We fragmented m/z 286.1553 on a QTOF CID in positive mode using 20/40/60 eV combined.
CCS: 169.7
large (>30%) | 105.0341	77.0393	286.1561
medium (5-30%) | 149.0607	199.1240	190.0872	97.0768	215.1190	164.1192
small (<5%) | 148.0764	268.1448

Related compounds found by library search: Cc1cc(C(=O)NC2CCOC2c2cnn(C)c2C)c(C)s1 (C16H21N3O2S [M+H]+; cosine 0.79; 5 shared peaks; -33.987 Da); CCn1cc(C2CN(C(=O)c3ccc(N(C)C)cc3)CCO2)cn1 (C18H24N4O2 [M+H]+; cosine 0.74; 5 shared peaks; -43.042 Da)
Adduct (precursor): [M+H]+
What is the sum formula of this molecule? C16H19N3O2
Ion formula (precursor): C16H20N3O2+
Top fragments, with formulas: 149.0607 C9H9O2+, 105.0341 C7H5O+, 77.0393 C6H5+
Count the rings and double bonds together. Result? 9
Inferred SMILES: CCn1cc(C2CN(C(=O)c3ccccc3)CCO2)cn1
